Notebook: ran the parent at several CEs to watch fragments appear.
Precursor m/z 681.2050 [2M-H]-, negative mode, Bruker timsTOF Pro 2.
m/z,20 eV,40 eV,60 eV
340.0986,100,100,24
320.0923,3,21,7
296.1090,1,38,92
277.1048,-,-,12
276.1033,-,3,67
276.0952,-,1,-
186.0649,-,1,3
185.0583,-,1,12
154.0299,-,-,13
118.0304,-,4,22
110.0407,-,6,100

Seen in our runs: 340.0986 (C19H15FNO4-) tops the low-energy scan, 110.0407 (C6H5FN-) tops the high-energy scan.
{"formula": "C19H16FNO4", "smiles": "c1c(C(=O)O)ccc(F)c1NC(=O)C1CC12CCOc1ccccc12"}
